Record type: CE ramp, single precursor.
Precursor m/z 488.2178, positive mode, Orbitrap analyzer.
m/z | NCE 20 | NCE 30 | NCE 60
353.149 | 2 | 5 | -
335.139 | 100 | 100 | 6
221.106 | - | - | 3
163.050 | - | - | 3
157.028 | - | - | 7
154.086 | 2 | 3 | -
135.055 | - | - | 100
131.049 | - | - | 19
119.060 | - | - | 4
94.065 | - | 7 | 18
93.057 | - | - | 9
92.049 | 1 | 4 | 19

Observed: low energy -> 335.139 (C20H19N2O3+) base peak; high energy -> 135.055 (C7H7N2O+) base peak.
{"adduct": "[M+H]+", "formula": "C28H29N3O5", "smiles": "COC(=O)c1[nH]c(C)c(C(O)=C2C(=O)C(=O)N(Cc3cccnc3)C2c2ccc(C(C)C)cc2)c1C"}
